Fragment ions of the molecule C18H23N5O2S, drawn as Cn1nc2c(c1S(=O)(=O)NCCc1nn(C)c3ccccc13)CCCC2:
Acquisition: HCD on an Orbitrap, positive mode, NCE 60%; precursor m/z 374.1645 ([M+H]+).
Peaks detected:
{"Mz": [67.0539, 91.0540, 92.0492, 93.0444, 94.0648, 95.0601, 106.0649, 117.0571, 118.0649, 119.0602, 131.0602, 132.0680, 137.1072, 144.0681, 145.0759, 146.0838, 159.0787, 159.0916, 174.1028, 175.0327], "intensity": [64, 34, 51, 105, 81, 79, 23, 40, 66, 84, 73, 42, 433, 61, 999, 63, 61, 383, 36, 23], "annotation": ["", "", "C6H6N+", "C5H5N2+", "", "C5H7N2+", "C7H8N+", "C8H7N+", "C8H8N+", "C7H7N2+", "C8H7N2+", "C8H8N2+", "C8H13N2+", "C9H8N2+", "C9H9N2+", "C9H10N2+", "C9H9N3+", "C10H11N2+", "C10H12N3+", ""]}
